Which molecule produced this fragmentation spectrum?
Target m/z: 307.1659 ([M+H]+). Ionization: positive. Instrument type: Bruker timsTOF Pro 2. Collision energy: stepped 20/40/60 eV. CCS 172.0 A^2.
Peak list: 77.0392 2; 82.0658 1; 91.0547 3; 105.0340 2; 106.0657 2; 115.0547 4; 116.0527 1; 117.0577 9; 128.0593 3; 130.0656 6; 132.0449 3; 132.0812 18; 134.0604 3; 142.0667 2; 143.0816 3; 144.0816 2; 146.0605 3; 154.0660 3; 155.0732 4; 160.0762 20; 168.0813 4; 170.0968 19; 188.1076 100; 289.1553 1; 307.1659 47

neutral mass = 306.1580
precursor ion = C16H23N2O4+
fragments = 188.1076 C12H14NO+, 170.0968 C12H12N+, 160.0762 C10H10NO+
formula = C16H22N2O4
rdbe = 7
groups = carboxylic acid; amide; alcohol; aniline nitrogen; benzene ring; piperidine
smiles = CC(O)(CNC(=O)c1ccccc1N1CCCCC1)C(=O)O
